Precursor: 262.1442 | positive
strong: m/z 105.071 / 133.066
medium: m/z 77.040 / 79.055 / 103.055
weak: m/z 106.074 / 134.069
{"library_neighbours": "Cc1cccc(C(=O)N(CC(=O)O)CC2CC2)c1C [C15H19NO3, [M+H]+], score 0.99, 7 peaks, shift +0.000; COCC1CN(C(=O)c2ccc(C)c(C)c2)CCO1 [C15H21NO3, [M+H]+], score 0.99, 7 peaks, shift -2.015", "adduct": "[M+H]+", "neutral_mass": "261.1365", "formula": "C15H19NO3", "fragments": "133.066 C9H9O+, 105.071 C8H9+, 103.055 C8H7+, 79.055 C6H7+, 77.040 C6H5+", "rdbe": "7", "smiles": "CCc1ccc(C(=O)N(CC(=O)O)CC2CC2)cc1", "instrument": "Bruker timsTOF Pro 2", "collision_energy": "40 eV", "ccs": "162.0"}
